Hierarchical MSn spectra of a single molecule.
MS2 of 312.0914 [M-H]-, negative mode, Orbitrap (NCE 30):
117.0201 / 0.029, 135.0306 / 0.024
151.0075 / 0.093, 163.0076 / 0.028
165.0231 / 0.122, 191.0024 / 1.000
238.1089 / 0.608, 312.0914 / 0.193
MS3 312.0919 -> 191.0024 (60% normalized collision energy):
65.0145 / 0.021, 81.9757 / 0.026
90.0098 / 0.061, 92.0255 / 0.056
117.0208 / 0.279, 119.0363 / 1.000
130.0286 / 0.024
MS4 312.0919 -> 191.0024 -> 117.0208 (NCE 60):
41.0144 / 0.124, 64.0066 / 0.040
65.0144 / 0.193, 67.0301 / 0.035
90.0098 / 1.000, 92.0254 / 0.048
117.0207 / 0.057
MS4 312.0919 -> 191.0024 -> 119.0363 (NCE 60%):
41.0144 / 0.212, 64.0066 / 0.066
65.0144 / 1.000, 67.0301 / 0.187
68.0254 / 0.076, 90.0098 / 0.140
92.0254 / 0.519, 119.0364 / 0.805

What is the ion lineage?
C15H14N5OS- -(C8H11N)-> C7H3N4OS- -(C2H2OS)-> C5HN4-
C15H14N5OS- -(C8H11N)-> C7H3N4OS- -(C2OS)-> C5H3N4-
Molecular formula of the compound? C15H15N5OS. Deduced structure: Cc1cccc(C)c1NC(=O)CSc1ncnc2nc[nH]c12.
